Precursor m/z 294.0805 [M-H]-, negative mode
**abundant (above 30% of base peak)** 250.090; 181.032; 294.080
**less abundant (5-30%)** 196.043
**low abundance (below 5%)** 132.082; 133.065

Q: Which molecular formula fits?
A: C14H17NO4S
Q: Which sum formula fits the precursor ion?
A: C14H16NO4S-
Q: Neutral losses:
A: CO2 (carbon dioxide) to 250.090
Q: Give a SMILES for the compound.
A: C(=O)(O)C1CCN(S(=O)(=O)c2ccc3c(c2)CCC3)C1
Q: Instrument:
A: Bruker timsTOF Pro 2
Q: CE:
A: 20/40/60 eV combined
Q: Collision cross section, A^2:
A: 171.3
